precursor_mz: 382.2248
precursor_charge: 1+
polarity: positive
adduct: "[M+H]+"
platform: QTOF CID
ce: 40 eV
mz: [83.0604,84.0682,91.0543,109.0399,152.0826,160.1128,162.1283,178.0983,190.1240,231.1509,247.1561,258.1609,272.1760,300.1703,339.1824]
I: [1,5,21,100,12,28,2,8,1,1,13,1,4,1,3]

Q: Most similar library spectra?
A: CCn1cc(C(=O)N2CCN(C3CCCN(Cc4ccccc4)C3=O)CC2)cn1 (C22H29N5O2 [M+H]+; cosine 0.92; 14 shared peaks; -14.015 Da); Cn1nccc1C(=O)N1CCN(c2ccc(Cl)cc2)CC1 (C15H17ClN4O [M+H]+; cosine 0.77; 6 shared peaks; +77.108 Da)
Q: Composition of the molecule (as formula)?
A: C21H27N5O2
Q: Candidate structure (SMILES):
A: Cn1cc(C(=O)N2CCN(C3CCCN(Cc4ccccc4)C3=O)CC2)cn1
